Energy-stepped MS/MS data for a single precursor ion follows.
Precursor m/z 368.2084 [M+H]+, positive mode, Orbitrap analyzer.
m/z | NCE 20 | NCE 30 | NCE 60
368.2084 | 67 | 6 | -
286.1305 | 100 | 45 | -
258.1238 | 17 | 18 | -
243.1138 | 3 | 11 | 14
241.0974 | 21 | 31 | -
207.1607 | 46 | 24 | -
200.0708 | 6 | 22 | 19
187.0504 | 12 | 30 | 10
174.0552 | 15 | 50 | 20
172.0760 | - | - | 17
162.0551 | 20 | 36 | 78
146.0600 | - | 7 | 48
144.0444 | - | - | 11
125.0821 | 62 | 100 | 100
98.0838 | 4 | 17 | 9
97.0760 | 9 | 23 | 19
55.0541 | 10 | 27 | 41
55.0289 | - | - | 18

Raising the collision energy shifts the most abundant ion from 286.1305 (C14H16N5O2+) to 125.0821 (C5H9N4+).
formula: C20H25N5O2
smiles: c1cc(OCCCCc2nnnn2C2CCCCC2)cc2ccc(=O)[nH]c12
name: 3,4-Dehydro Cilostazol
